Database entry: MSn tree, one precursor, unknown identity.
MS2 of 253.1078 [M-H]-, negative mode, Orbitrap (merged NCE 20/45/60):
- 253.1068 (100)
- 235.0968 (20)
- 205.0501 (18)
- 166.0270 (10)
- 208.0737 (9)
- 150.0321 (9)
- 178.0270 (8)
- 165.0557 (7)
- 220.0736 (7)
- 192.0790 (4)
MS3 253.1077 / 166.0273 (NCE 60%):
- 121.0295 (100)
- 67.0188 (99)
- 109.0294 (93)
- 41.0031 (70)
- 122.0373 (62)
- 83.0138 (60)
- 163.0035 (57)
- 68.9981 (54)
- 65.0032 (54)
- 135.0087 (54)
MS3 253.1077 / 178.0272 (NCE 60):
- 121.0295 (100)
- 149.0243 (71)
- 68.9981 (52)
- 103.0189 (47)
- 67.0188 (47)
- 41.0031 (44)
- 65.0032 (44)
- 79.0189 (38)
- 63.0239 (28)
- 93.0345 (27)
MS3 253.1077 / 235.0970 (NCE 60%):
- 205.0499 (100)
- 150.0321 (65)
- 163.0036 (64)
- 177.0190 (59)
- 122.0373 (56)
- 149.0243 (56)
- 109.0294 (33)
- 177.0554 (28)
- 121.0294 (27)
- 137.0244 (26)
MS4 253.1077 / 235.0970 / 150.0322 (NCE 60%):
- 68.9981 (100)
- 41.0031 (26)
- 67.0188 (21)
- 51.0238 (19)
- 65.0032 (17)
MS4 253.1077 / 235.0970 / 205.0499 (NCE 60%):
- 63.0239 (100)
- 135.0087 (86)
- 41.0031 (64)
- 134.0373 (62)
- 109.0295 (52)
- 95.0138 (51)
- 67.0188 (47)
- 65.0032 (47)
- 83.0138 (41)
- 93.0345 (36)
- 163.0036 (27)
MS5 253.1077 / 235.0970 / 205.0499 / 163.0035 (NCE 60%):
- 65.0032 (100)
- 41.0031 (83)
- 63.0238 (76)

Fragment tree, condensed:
C13H17O5-, minus C5H11O gives C8H6O4-
C13H17O5-, minus C4H11O gives C9H6O4-
C13H17O5-, minus H2O gives C13H15O4-, minus C5H9O gives C8H6O3-
C13H17O5-, minus H2O gives C13H15O4-, minus C2H6 gives C11H9O4-, minus C3H6 gives C8H3O4-
What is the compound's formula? C13H18O5
What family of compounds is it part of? Organooxygen compounds / Carbonyl compounds
Propose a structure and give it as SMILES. C(CC)C(=O)c1c(OC)cc(O)c(CCO)c1O
Exam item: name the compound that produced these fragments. Phomalone
